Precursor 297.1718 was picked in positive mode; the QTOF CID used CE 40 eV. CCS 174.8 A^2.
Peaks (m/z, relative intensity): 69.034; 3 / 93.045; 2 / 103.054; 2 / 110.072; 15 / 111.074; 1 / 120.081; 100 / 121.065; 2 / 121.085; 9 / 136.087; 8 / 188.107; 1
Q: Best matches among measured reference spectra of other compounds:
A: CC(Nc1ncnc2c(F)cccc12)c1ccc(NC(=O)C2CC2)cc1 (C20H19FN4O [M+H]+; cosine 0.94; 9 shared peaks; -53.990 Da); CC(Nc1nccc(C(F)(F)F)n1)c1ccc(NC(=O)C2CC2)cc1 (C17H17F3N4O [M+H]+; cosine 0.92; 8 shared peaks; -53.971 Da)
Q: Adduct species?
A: [M+H]+
Q: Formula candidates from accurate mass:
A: C14H29FOS2 (+0.5 ppm), C17H20N4O (+2.7 ppm), C13H25FO6 (+3.4 ppm), C14H30ClO2P (-9.0 ppm), C15H30Cl2O (-9.6 ppm); 20 CHNOPSFCl formulas within 10 ppm
Q: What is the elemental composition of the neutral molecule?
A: C17H20N4O
Q: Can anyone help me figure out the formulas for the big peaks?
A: 136.087 C7H10N3+, 120.081 C8H10N+, 110.072 C5H8N3+
Q: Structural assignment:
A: Cc1ccnc(NC(C)c2ccc(NC(=O)C3CC3)cc2)n1
